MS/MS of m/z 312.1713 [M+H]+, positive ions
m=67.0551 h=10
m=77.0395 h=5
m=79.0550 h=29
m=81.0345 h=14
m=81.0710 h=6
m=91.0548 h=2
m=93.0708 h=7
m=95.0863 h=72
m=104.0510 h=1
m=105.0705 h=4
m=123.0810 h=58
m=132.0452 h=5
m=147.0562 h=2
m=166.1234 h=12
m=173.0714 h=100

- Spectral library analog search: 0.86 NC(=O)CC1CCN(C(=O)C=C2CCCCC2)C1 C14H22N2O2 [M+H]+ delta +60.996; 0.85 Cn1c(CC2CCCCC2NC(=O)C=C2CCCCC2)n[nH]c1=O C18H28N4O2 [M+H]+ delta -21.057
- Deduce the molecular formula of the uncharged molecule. C18H21N3O2
- Major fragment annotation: 173.0714 C10H9N2O+; 166.1234 C10H16NO+; 123.0810 C8H11O+; 95.0863 C7H11+; 93.0708 C7H9+; 81.0345 C5H5O+; 79.0550 C6H7+; 67.0551 C5H7+
- Functional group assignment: amide, benzene ring
- Predicted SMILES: C1(C(=O)NCCn2ncc3ccccc3c2=O)C2CCCCC21
- Can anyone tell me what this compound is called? N-[2-(1-oxo-1,2-dihydrophthalazin-2-yl)ethyl]bicyclo[4.1.0]heptane-7-carboxamide
- MS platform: Bruker timsTOF Pro 2
- CE: 40 eV
- Collision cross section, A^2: 178.8
